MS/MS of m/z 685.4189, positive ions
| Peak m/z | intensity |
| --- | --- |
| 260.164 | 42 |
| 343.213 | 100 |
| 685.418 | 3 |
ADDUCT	[2M+H]+
FORMULA	C19H26N4O2
SMILES	O=C(Nc1cn[nH]c1)C1CCCN1C(=O)C12CC3CC(CC(C3)C1)C2
NAME	1-(adamantane-1-carbonyl)-N-(1H-pyrazol-4-yl)pyrrolidine-2-carboxamide
INSTRUMENT	Bruker timsTOF Pro 2
COLLISION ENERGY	20 eV
CCS	271.1
